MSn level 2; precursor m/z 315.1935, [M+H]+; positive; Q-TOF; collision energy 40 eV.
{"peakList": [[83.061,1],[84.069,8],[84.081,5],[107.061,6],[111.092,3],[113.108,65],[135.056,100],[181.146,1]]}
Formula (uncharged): C16H22N6O. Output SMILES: CCN1CCN(C(=O)Nc2cnccc2C)CC1c1ncc[nH]1.
